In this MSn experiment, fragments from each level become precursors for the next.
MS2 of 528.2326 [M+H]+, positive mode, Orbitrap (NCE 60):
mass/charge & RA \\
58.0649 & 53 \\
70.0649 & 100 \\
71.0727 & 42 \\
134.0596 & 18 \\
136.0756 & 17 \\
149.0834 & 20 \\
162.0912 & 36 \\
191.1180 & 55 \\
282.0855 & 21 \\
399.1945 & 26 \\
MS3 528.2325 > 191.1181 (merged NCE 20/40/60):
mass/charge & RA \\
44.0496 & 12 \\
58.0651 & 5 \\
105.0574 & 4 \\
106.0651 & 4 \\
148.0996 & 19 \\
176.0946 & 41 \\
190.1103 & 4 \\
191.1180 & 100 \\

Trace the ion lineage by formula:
C26H29F3N7O2+ -(C15H14F3N5O)-> C11H15N2O+
Composition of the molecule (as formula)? C26H28F3N7O2
Enter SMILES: COc1cc(N2CCN(C)CC2)ccc1Nc1ncc2c(n1)N(C)c1ccccc1C(=O)N2CC(F)(F)F
What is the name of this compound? DCLK1-IN-1
